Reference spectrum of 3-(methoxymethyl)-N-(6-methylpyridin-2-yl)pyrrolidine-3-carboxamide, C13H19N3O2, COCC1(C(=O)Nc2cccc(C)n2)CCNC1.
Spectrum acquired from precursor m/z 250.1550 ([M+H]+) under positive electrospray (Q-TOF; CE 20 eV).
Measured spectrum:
109.077 86 C6H9N2+
110.061 658 C6H8NO+
121.077 999 C7H9N2+
142.087 258 C7H12NO2+
189.103 146 C11H13N2O+
218.129 244 C12H16N3O+
250.156 370 C13H20N3O2+
Collision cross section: 158.4
